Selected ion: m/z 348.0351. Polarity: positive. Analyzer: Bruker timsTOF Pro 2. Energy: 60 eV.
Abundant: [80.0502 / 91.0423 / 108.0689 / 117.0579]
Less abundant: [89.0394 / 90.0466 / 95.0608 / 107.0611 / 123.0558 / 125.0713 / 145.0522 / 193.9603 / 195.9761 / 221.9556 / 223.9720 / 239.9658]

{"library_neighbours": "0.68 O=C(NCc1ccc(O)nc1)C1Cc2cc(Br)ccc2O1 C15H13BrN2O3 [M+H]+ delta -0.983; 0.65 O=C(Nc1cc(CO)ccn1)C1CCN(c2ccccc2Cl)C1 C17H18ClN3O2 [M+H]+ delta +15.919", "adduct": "[M+H]+", "neutral_mass": "347.0269", "formula": "C15H14BrN3O2", "precursor_ion": "C15H15BrN3O2+", "fragments": "117.0579 C8H7N+, 108.0689 C6H8N2+, 80.0502 C5H6N+", "groups": "amide; alcohol; pyridine; aryl bromide", "smiles": "O=C(Nc1cc(CO)ccn1)c1cc(Br)cnc1C1CC1", "name": "5-bromo-2-cyclopropyl-N-[4-(hydroxymethyl)pyridin-2-yl]pyridine-3-carboxamide"}
